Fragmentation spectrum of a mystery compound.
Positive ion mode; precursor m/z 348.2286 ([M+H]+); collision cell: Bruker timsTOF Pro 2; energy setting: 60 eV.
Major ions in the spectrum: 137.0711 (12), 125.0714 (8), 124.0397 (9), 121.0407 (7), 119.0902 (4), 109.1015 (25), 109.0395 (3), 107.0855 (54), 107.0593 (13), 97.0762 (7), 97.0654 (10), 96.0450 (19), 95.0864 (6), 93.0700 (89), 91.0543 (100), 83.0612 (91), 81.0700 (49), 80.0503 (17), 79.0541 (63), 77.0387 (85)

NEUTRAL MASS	347.2209
PRECURSOR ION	C19H30N3O3+
FRAGMENTS	109.1015 C8H13+, 107.0855 C8H11+, 93.0700 C7H9+, 91.0543 C7H7+, 83.0612 C4H7N2+, 81.0700 C6H9+, 79.0541 C6H7+, 77.0387 C6H5+
FORMULA	C19H29N3O3
RDBE	7
GROUPS	amide
NAME	4-(3-cyclopropyl-1,2,4-oxadiazol-5-yl)-N-{1-oxaspiro[5.5]undecan-4-yl}butanamide
SMILES	C1CCCC2(C1)CC(NC(=O)CCCc1nc(C3CC3)no1)CCO2
